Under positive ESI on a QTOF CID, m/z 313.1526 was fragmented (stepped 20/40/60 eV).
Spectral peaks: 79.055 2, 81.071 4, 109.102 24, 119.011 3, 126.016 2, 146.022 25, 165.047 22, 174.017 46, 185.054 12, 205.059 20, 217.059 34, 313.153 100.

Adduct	[M+H-H2O]+
Neutral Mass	330.1555
Fragments	217.059 C9H8F3N2O+; 174.017 C7H3F3NO+; 165.047 C8H6FN2O+; 146.022 C6H3F3N+; 109.102 C8H13+
Formula	C16H21F3N2O2
Rdbe	6
Groups	amide; alcohol; pyridine; trifluoromethyl
Smiles	CN(CC1(O)CCCCCC1)C(=O)c1ccncc1C(F)(F)F
